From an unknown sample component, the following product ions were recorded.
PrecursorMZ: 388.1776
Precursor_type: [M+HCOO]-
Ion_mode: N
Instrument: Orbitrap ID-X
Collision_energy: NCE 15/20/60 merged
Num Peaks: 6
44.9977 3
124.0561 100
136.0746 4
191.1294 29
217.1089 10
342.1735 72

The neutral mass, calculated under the [M+HCOO]- assumption, is 388.1776 - 44.9982 = 343.1794 Da.
Mass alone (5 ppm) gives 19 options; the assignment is C18H22FN5O, error -4.2 ppm, RDBE 10.
Reading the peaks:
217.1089 C11H13N4O-, loss of C8H10FNO2
191.1294 C10H15N4-, loss of C9H8FNO3
136.0746 C6H8N4-, loss of C13H15FNO3
124.0561 C7H7FN-, loss of C12H16N4O3
Fragment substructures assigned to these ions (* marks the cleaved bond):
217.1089 *C(=O)Nc1c(C)nc(N2CCCC2)nc1C
191.1294 *Nc1c(C)nc(N2CCCC2)nc1C
124.0561 *Nc1ccc(C)c(F)c1
Output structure Cc1ccc(NC(=O)Nc2c(C)nc(N3CCCC3)nc2C)cc1F, formula C18H22FN5O.
Isomers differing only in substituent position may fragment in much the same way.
